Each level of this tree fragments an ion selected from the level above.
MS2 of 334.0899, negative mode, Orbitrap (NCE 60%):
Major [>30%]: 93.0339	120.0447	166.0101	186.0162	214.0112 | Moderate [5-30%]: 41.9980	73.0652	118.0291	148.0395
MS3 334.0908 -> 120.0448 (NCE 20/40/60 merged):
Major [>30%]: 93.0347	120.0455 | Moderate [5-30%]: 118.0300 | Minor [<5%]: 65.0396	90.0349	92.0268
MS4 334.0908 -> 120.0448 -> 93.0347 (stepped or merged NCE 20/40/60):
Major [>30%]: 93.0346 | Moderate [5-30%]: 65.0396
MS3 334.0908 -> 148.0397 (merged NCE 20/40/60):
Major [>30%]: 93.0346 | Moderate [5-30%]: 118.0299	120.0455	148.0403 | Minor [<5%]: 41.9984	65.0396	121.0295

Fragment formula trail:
C14H15F3NO5- -(C7H9F3O4)-> C7H6NO- -(CHN)-> C6H5O-
C14H15F3NO5- -(C6H9F3O3)-> C8H6NO2-
What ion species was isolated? [M+HCOO]-. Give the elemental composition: C13H14F3NO3. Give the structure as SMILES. CC(C)(C)OC(=O)Nc1cc(C=O)cc(C(F)(F)F)c1.
